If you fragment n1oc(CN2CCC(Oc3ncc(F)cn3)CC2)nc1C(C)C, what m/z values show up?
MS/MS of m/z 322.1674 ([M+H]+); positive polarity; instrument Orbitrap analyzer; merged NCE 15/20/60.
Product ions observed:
42.0338:4 44.0495:10 55.0290:26 84.0805:10 96.0804:52 115.0299:6 127.0300:8 166.0973:5 167.0613:15 208.1443:100 210.1037:49 322.1676:12
